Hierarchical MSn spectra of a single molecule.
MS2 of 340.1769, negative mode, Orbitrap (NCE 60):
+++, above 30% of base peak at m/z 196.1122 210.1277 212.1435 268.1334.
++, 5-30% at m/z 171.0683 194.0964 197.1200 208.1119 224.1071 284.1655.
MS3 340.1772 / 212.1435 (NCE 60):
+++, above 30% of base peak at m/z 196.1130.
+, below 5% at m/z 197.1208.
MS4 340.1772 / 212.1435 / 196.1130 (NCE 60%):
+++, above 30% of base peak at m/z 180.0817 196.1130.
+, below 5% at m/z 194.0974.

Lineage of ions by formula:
C18H22N5O2-, minus C3H4N4O2 gives C15H18N-, minus CH4 gives C14H14N-
Adduct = [M-H]-
Formula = C18H23N5O2
Name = ethyl 7-(4-tert-butylphenyl)-5-methyl-4,7-dihydrotetraazolo[1,5-a]pyrimidine-6-carboxylate
Smiles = CCOC(=O)C1=C(C)Nc2nnnn2C1c1ccc(C(C)(C)C)cc1
